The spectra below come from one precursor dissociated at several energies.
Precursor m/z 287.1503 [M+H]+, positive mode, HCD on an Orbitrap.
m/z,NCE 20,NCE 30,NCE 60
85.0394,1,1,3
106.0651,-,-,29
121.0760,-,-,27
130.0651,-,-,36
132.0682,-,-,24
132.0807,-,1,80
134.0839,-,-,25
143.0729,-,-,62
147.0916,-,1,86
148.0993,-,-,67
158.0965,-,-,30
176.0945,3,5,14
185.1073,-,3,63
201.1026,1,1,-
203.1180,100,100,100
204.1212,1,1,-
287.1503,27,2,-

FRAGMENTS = 203.1180 C12H15N2O+, 185.1073 C12H13N2+, 176.0945 C10H12N2O+, 158.0965 C11H12N+, 148.0993 C9H12N2+, 147.0916 C9H11N2+, 143.0729 C10H9N+, 134.0839 C8H10N2+
FORMULA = C15H18N4O2
SMILES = Cc1noc(C(C)Nc2ccc3c(c2)CCCC(=O)N3)n1
